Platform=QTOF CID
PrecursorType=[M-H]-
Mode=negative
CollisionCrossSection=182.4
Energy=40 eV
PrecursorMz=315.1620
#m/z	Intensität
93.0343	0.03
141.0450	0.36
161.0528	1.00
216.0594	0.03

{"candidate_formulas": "C17H21FN4O (-2.1 ppm), C10H18F2N10 (+2.8 ppm), C16H28O4S (-4.9 ppm), C17H26F2OS (+6.4 ppm), C16H26ClFN2O (-7.9 ppm); 26 CHNOPSFCl formulas within 10 ppm", "formula": "C17H21FN4O", "smiles": "CC1(C)CCCN1C(=O)NCc1ccc(-n2ccnc2)c(F)c1"}
